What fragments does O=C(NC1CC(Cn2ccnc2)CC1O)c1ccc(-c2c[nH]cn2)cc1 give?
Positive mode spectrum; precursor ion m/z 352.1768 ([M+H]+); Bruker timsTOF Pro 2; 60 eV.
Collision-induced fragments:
Large (above 30% of base peak): 143.0614 [C9H7N2+], 116.0508 [C8H6N+], 171.0557 [C10H7N2O+]
Medium (5-30%): 145.0760 [C9H9N2+], 89.0391 [C7H5+], 118.0661 [C8H8N+], 97.0655 [C6H9O+]
Small (below 5%): 96.0812 [C6H10N+]
